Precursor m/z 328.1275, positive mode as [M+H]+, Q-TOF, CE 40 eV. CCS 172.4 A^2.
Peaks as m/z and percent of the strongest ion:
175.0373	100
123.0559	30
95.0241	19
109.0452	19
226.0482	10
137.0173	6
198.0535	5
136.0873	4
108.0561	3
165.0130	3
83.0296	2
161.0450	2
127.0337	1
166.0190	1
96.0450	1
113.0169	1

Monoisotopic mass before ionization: 327.1195
Assign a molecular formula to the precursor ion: C15H17F3N3O2+
Main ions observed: 198.0535 C10H7F3N+, 175.0373 C8H6F3O+, 136.0873 C7H10N3+, 123.0559 C6H7N2O+, 95.0241 C4H3N2O+
Annotate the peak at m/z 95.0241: C4H3N2O+
Chemical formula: C15H16F3N3O2
What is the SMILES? CCn1cc(C(=O)N(C)Cc2cccc(OC(F)(F)F)c2)cn1
State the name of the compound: 1-ethyl-N-methyl-N-{[3-(trifluoromethoxy)phenyl]methyl}-1H-pyrazole-4-carboxamide
